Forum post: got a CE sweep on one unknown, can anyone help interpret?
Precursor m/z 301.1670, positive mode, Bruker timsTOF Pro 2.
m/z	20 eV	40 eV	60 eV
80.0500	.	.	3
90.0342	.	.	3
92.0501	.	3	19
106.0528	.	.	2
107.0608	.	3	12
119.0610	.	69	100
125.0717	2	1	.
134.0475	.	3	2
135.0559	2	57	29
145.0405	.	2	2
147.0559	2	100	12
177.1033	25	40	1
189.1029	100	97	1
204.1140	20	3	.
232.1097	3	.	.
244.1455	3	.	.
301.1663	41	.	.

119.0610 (C7H7N2+) becomes the base peak at high energy, while 189.1029 (C11H13N2O+) holds that role at low energy.
Q: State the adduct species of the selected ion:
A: [M+H]+
Q: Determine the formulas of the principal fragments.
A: 189.1029 C11H13N2O+; 177.1033 C10H13N2O+; 147.0559 C8H7N2O+; 135.0559 C7H7N2O+; 119.0610 C7H7N2+; 107.0608 C6H7N2+
Q: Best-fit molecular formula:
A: C16H20N4O2
Q: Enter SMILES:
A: CCCc1noc(Cn2c(=O)n(CCC)c3ccccc32)n1
Q: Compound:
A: 1-propyl-3-[(3-propyl-1,2,4-oxadiazol-5-yl)methyl]-2,3-dihydro-1H-1,3-benzodiazol-2-one
